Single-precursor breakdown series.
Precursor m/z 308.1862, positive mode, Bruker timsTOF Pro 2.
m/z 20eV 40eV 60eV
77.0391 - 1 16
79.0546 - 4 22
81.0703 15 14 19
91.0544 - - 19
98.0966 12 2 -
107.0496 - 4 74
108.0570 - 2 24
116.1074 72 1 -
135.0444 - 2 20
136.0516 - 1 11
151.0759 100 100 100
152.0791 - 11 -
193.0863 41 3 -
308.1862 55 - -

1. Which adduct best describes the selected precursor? [M+H]+
2. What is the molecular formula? C17H25NO4
3. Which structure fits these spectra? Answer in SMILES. COc1ccc(CCC(=O)NC2CCC(O)CC2)cc1OC
